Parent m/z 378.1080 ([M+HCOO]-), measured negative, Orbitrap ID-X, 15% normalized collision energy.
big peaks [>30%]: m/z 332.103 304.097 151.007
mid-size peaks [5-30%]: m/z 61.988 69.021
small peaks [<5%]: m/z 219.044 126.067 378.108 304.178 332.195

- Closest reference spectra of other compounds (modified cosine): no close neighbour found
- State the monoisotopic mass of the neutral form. 333.1105
- Formulas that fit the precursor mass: C9H21FN3O7P (-1.0 ppm), C14H16ClN7O (-2.1 ppm), C12H20N3O6P (+2.5 ppm), C15H11N9O (+3.4 ppm); 39 CHNOPSFCl formulas within 5 ppm
- From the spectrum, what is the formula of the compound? C14H16ClN7O
- Annotated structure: Clc1ccc2c(c1)ncn2CCNC(=O)CCCn1cnnn1
